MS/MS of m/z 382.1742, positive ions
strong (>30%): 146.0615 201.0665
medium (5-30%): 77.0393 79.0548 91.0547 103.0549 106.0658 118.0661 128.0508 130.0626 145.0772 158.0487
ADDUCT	[M+H]+
NEUTRAL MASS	381.1664
CANDIDATE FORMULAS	C19H22F3N3O2 (+1.3 ppm), C16H24ClN7O2 (-2.8 ppm), C11H21F2N9O4 (-4.0 ppm), C17H24FN5O2S (+9.0 ppm); 80 CHNOPSFCl formulas within 10 ppm
FORMULA	C19H22F3N3O2
GROUPS	amide, benzene ring, piperidine, pyrazole, trifluoromethyl
SMILES	Cc1ccc(-n2[nH]c(C(=O)N3CCC(C(F)(F)F)C(C)(C)C3)cc2=O)cc1
NAME	5-[3,3-dimethyl-4-(trifluoromethyl)piperidine-1-carbonyl]-2-(4-methylphenyl)-2,3-dihydro-1H-pyrazol-3-one
INSTRUMENT	Bruker timsTOF Pro 2
COLLISION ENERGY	60 eV
CCS	189.5
